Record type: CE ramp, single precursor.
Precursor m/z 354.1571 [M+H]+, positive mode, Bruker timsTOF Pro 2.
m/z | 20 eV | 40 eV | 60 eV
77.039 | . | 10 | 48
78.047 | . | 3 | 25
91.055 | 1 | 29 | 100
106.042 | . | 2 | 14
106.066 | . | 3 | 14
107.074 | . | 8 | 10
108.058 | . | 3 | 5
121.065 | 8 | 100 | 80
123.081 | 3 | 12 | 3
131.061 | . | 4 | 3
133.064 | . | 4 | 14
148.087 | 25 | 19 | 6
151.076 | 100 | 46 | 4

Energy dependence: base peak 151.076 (C9H11O2+) at low CE -> 91.055 (C7H7+) at high CE.
FRAGMENTS: 151.076 C9H11O2+; 133.064 C9H9O+; 123.081 C8H11O+; 121.065 C8H9O+; 107.074 C7H9N+; 106.066 C7H8N+; 91.055 C7H7+; 78.047 C6H6+
FORMULA: C18H19N5O3
SMILES: COc1ccc(OC)c(CC(=O)Nc2ccc(C)c(-n3cnnn3)c2)c1
